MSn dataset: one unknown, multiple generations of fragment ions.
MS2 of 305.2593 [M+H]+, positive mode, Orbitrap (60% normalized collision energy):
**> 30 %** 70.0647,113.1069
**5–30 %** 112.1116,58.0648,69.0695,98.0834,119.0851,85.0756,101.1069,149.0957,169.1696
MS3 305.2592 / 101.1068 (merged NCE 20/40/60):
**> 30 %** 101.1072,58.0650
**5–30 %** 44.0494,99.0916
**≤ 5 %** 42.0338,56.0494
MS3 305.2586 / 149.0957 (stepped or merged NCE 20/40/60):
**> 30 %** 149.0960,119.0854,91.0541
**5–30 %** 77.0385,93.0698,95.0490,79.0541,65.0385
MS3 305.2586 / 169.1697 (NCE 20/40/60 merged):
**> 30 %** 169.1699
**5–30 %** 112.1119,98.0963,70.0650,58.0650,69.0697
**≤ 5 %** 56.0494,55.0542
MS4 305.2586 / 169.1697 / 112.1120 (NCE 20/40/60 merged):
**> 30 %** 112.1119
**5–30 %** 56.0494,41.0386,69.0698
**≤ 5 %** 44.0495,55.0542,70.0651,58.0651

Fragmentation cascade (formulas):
C19H33N2O+, minus C14H20O gives C5H13N2+
C19H33N2O+, minus C9H20N2 gives C10H13O+
C19H33N2O+, minus C9H12O gives C10H21N2+, minus C3H7N gives C7H14N+
{"formula": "C19H32N2O", "smiles": "c1(OCCCCCN2CCN(C)CC2)c(C)ccc(C)c1C"}
